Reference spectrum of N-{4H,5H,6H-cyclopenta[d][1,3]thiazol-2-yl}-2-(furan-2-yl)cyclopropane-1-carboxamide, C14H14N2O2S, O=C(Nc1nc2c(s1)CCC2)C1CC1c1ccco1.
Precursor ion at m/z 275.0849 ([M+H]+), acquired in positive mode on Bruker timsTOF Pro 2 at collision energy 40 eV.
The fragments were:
[
77.039 291
79.055 312
82.066 26
99.027 85
107.050 301
135.045 146
141.049 999
167.028 48
]
